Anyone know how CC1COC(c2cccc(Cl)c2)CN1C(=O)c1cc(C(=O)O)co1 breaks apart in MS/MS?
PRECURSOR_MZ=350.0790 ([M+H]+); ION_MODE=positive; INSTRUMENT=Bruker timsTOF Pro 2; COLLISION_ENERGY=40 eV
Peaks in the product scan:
HIGH [> 30 %] | 139.003
MID [5–30 %] | 92.998; 120.993
LOW [≤ 5 %] | 103.055; 125.016; 137.016; 142.079; 168.057; 175.032; 180.058; 194.073; 203.027
